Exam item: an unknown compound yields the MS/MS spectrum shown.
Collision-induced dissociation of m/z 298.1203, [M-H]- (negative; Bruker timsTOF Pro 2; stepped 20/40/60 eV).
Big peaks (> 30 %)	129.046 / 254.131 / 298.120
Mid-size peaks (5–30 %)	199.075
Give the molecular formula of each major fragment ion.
254.131 C15H16N3O-, 129.046 C8H5N2-
Write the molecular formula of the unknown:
C16H17N3O3
Key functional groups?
carboxylic acid, amide, benzene ring, piperidine
Structure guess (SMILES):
CC1CCC(C(=O)O)CN1C(=O)c1ccc2nccnc2c1
